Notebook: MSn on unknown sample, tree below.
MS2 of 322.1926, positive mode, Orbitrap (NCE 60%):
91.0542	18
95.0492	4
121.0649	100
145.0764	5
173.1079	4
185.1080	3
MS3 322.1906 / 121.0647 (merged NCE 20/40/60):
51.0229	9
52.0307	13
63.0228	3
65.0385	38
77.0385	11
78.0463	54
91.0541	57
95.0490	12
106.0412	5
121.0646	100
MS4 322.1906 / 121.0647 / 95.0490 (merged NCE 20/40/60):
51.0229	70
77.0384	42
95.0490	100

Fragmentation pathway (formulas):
C20H24N3O+, minus C12H15N3 gives C8H9O+, minus C2H2 gives C6H7O+
Ion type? [M+H]+
Determine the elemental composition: C20H23N3O
Identify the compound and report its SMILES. COc1ccc(CN2CCCC(c3nc4ccccc4[nH]3)C2)cc1
